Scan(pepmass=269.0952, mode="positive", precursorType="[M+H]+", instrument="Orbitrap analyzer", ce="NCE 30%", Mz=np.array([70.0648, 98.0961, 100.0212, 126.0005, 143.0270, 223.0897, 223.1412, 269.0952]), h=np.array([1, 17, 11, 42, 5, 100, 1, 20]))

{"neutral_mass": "268.0882", "candidate_formulas": "C10H18F2N2S2 (-0.1 ppm), C12H16N2O3S (-0.9 ppm), C14H17ClO3 (+4.9 ppm); 13 CHNOPSFCl formulas within 5 ppm", "formula": "C12H16N2O3S", "precursor_ion": "C12H17N2O3S+", "fragments": "223.0897 C11H15N2OS+, 143.0270 C5H7N2OS+, 126.0005 C5H4NOS+, 100.0212 C4H6NS+, 98.0961 C6H12N+", "smiles": "Cc1ncsc1C(=O)NC1(C(=O)O)CCCCC1"}
